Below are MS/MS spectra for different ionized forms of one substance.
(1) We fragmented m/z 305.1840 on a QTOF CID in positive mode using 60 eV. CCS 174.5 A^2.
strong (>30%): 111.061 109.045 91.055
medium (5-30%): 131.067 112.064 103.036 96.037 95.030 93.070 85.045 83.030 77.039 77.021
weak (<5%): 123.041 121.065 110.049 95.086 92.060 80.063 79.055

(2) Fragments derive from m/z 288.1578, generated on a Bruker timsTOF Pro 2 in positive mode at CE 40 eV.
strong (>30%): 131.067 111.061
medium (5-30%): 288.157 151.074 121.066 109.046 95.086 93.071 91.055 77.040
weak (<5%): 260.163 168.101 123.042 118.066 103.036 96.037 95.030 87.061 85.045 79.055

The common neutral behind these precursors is 304.1767 from 305.1840 as [M+H]+; 304.1771 from 288.1578 as [M+H-NH3]+.
Formula: C15H23F3N2O. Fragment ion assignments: from the [M+H-NH3]+ precursor, 151.074 C7H10F3+, 131.067 C7H9F2+, 121.066 C8H9O+, 95.086 C7H11+, 91.055 C7H7+. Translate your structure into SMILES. NC1CC2CC(C(=O)NCC3(C(F)(F)F)CCCC3)CC12.
